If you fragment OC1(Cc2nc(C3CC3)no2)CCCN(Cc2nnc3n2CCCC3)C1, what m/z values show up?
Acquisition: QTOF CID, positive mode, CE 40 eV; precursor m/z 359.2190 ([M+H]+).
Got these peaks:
{"mz": 236.1396, "i": 100}
{"mz": 218.1299, "i": 13}
{"mz": 206.1292, "i": 14}
{"mz": 164.1186, "i": 6}
{"mz": 124.0875, "i": 34}
{"mz": 112.0764, "i": 89}
{"mz": 110.0973, "i": 11}
{"mz": 96.0817, "i": 9}
Collision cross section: 185.8
